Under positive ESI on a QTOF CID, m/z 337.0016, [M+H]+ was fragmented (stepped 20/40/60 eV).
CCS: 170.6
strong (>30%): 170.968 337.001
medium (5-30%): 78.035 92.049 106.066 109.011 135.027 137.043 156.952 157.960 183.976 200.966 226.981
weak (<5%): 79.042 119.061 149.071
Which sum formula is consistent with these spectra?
C14H13BrN2OS
Precursor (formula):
C14H14BrN2OS+
Canonical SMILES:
O=C(NCCSc1ccccc1)c1ccncc1Br
